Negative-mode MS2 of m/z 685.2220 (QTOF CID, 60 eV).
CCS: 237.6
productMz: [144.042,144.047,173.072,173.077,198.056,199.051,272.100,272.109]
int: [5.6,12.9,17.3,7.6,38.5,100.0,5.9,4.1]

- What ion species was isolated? [2M-H]-
- Formula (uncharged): C15H16F3N3O3
- Annotated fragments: 199.051 C11H7N2O2-; 173.072 C10H9N2O-
- Suggested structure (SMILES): CN(CC(O)C(F)(F)F)C(=O)NCc1cc(=O)[nH]c2ccccc12
